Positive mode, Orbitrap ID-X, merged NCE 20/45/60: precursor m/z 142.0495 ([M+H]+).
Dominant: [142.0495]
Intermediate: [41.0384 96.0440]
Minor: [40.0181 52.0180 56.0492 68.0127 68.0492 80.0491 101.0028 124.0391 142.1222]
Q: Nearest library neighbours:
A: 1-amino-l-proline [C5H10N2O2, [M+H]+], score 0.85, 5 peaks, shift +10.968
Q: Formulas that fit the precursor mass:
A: C4H9F2NS (-1.1 ppm), C6H7NO3 (-2.6 ppm)
Q: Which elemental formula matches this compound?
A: C6H7NO3
Q: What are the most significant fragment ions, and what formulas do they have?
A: 96.0440 C5H6NO+, 68.0492 C4H6N+, 68.0127 C3H2NO+
Q: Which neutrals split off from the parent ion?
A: CH2O2 (formic acid (or H2O + CO)) to 96.0440
Q: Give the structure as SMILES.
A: CCc1nc(C(=O)O)co1
